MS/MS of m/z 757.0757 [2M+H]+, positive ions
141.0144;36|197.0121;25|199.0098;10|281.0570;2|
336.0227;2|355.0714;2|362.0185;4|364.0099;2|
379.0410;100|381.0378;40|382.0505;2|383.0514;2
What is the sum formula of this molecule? C16H9ClF2N4O3. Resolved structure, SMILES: NC(=O)c1ccc(NC(=O)c2noc(-c3cc(F)ccc3F)n2)cc1Cl. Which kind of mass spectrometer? Bruker timsTOF Pro 2. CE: 40 eV. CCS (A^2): 250.8.
